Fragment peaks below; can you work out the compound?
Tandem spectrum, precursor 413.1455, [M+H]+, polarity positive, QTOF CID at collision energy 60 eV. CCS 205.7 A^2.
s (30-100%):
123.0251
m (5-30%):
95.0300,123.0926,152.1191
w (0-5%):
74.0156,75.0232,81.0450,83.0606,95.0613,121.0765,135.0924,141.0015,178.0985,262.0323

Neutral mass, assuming [M+H]+: 413.1455 - 1.0073 = 412.1382 Da.
Entry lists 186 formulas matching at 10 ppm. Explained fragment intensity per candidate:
C16H16F4N8O -0.2 ppm, 100%
C15H27Cl2FN6S +0.8 ppm, 100%
C11H22F2N10OS2 -1.3 ppm, 100%
C16H24F3N2O5P +1.8 ppm, 100%
C21H21FN4O2S +3.2 ppm, 100%
Fragments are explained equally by C21H21FN4O2S and C16H16F4N8O; identified formula C21H21FN4O2S (+3.2 ppm, RDBE 13).
Identify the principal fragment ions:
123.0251 C7H4FO+, loss of C14H18N4OS
95.0300 C6H4F+, loss of C15H18N4O2S
Structural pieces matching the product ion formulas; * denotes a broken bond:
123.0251 *C(=O)c1cccc(F)c1
95.0300 *c1cccc(F)c1
Confirmed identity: 3-fluoro-N-{5-[3-(1H-imidazol-2-yl)piperidine-1-carbonyl]-4-methylthiophen-2-yl}benzamide, C21H21FN4O2S, Cc1cc(NC(=O)c2cccc(F)c2)sc1C(=O)N1CCCC(c2ncc[nH]2)C1
